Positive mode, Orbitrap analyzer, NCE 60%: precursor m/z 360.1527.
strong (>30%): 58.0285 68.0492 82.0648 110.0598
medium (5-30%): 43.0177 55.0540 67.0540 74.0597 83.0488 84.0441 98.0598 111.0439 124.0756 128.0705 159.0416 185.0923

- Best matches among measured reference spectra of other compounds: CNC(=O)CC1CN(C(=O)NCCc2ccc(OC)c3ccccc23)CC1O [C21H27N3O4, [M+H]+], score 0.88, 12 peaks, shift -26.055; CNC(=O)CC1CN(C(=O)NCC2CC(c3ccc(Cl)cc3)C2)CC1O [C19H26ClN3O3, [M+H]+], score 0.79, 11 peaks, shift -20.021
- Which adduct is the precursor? [M+H]+
- Provide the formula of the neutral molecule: C16H20F3N3O3
- Give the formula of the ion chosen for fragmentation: C16H21F3N3O3+
- Assign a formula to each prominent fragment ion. 110.0598 C6H8NO+; 82.0648 C5H8N+; 74.0597 C3H8NO+; 68.0492 C4H6N+; 58.0285 C2H4NO+
- What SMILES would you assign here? CNC(=O)CC1CN(C(=O)NCc2cccc(C(F)(F)F)c2)CC1O
